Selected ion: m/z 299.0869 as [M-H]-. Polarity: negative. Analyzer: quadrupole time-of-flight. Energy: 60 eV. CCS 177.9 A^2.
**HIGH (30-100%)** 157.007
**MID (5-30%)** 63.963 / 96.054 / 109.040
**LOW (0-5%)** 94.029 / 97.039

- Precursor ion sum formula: C13H16FN2O3S-
- Note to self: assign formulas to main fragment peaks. 157.007 C5H5N2O2S-, 109.040 C5H5N2O-, 97.039 C4H5N2O-, 94.029 C5H4NO-, 63.963 O2S-
- What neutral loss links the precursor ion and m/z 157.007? C8H11FO
- What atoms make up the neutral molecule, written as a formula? C13H17FN2O3S
- Candidate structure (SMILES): CN1CC(NS(=O)(=O)Cc2cccc(F)c2)CCC1=O
